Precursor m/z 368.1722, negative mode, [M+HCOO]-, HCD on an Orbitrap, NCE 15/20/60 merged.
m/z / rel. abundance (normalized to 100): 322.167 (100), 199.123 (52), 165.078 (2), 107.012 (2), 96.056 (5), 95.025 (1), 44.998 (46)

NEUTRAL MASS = 323.1746
FRAGMENTS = 322.167 C18H20N5O-, 199.123 C13H15N2-, 96.056 C4H6N3-
FORMULA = C18H21N5O
GROUPS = urea; benzene ring; piperidine; pyrazole
SMILES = CC1=Nc2ccccc2C12CCN(C(=O)Nc1cnn(C)c1)CC2
